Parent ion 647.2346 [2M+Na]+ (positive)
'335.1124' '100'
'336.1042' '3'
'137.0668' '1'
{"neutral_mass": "312.1222", "formula": "C16H16N4O3", "precursor_ion": "C32H32N8NaO6+", "fragments": "335.1124 C16H16N4NaO3+", "groups": "amide; benzene ring; pyrrolidine", "smiles": "Nc1ccc(C2CCCN2C(=O)c2ccc3c(c2)OCO3)nn1", "name": "6-[1-(1,3-dioxaindane-5-carbonyl)pyrrolidin-2-yl]pyridazin-3-amine", "instrument": "Bruker timsTOF Pro 2", "collision_energy": "20/40/60 eV combined", "ccs": "224.7"}
